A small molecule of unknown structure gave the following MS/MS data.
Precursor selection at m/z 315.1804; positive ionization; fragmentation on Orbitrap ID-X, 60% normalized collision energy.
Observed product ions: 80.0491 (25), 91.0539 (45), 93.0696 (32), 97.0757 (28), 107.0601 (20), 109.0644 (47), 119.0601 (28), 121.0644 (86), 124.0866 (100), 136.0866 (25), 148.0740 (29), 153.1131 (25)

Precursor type [M+H]+; M(neutral) = 315.1804 - 1.0073 = 314.1731 Da.
At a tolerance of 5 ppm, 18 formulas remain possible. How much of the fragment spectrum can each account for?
C10H19FN10O +1.2 ppm, 100%
C17H22N4O2 -3.7 ppm, 100%
C13H18N10 +4.9 ppm, 73%
Tied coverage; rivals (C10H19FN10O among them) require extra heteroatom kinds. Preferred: C17H22N4O2, -3.7 ppm, RDBE 9.
Product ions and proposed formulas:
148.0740 C7H8N4+, loss of C10H15O2
124.0866 C6H10N3+, loss of C11H13NO2
121.0644 C8H9O+, loss of C9H14N4O
119.0601 C7H7N2+, loss of C10H16N2O2
109.0644 C7H9O+, loss of C10H14N4O
93.0696 C7H9+, loss of C10H14N4O2
91.0539 C7H7+, loss of C10H16N4O2
Cleaved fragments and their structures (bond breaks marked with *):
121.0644 *COc1cccc(C)c1
109.0644 *Oc1cccc(C)c1
93.0696 *c1cccc(C)c1
91.0539 *c1cccc(C)c1
Answer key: 3-(3-methylphenoxy)-N-[5-(pyrrolidin-3-yl)-1H-pyrazol-4-yl]propanamide (C17H22N4O2); SMILES Cc1cccc(OCCC(=O)Nc2cn[nH]c2C2CCNC2)c1
